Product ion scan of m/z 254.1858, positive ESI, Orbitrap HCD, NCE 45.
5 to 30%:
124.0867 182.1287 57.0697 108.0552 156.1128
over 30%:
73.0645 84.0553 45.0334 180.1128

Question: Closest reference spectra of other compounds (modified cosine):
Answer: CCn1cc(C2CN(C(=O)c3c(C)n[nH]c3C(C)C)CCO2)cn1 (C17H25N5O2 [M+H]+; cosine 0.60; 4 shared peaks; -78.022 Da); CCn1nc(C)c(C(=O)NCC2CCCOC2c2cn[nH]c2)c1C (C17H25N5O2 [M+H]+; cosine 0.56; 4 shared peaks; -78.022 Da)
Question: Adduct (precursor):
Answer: [M+H]+
Question: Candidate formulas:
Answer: C8H24ClN7 (+1.4 ppm), C13H23N3O2 (-2.0 ppm)
Question: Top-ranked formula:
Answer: C13H23N3O2
Question: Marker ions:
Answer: 57.0697 = butyl cation
Question: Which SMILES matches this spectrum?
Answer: COCC(C)n1ccc(NC(=O)CC(C)(C)C)n1
